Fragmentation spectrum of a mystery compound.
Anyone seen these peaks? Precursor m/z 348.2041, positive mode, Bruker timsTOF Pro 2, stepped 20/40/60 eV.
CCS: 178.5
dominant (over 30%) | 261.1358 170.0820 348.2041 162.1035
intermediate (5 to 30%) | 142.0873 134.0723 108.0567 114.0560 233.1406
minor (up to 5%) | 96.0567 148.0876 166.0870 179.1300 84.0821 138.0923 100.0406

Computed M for [M+H]+: 348.2041 - 1.0073 = 347.1968
Filtering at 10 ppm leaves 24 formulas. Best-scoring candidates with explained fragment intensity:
C14H26FN5O4 -0.2 ppm, 100%
C17H25N5O3 +3.1 ppm, 100%
C11H26N9O2P +6.1 ppm, 100%
Result: C17H25N5O3 (+3.1 ppm, RDBE 8). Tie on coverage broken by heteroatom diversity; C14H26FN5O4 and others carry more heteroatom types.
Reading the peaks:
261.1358 C13H17N4O2+, loss of morpholine (C4H9NO)
170.0820 C8H12NO3+, loss of C9H14N4
162.1035 C9H12N3+, loss of C8H14N2O3
142.0873 C7H12NO2+, loss of C10H14N4O
134.0723 C7H8N3+, loss of C10H18N2O3
Fragments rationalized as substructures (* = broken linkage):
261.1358 *C(=O)CCC(=O)N1CCC(Nc2cccnn2)CC1
170.0820 *C(=O)CCC(=O)N1CCOCC1
162.1035 *CCC(CC*)Nc1cccnn1
142.0873 *CCC(=O)N1CCOCC1
Correct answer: O=C(CCC(=O)N1CCC(Nc2cccnn2)CC1)N1CCOCC1 with formula C17H25N5O3
